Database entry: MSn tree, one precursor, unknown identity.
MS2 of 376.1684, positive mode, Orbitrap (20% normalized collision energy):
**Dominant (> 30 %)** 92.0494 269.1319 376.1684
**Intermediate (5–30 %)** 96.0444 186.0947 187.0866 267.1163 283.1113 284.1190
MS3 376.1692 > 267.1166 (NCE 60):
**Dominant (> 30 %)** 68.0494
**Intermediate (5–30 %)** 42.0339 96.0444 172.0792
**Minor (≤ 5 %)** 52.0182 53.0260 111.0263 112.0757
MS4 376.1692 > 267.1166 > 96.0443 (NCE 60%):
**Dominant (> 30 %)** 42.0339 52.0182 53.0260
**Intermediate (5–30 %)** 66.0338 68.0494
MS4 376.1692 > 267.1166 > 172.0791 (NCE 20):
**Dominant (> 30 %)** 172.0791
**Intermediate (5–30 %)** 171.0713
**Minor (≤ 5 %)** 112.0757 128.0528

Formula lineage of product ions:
C19H26N3O3S+ -(C6H7NO)-> C13H19N2O2S+ -(C8H13NOS)-> C5H6NO+
C19H26N3O3S+ -(C6H7NO)-> C13H19N2O2S+ -(C5H5NO)-> C8H14NOS+
1. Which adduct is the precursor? [M+H]+
2. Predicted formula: C19H25N3O3S
3. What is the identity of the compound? 4-[(3-methyl-1,2-oxazol-4-yl)methyl]-9-(phenylimino)-1-oxa-9lambda6-thia-4-azaspiro[5.5]undecan-9-one
4. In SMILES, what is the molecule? Cc1nocc1CN1CCOC2(CCS(=O)(=Nc3ccccc3)CC2)C1
